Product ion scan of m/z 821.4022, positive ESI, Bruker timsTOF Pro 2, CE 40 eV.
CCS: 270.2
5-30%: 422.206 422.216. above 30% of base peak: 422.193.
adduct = [2M+Na]+
neutral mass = 399.2071
formula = C21H26FN5O2
rdbe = 11
